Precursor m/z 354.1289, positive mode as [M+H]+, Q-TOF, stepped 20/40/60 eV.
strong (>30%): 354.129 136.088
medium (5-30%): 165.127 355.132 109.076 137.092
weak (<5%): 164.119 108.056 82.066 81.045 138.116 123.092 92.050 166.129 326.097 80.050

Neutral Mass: 353.1209
Formula: C16H20FN3O3S
Smiles: CCN(CC)c1ccc(NS(=O)(=O)c2ccc(OC)cc2F)cn1
